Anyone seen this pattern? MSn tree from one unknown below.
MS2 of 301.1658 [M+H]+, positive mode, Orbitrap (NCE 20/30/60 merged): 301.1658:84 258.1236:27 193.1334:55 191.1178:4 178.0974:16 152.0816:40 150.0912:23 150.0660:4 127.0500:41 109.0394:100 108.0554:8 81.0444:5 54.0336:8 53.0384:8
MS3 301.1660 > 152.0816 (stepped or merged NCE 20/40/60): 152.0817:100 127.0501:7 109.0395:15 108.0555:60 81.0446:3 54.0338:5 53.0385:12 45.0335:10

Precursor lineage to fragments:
C16H21N4O2+ -(C9H11NO)-> C7H10N3O+
Q: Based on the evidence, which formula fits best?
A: C16H20N4O2
Q: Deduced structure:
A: COc1cccc(N2CCN(C(=O)c3[nH]ncc3C)CC2)c1
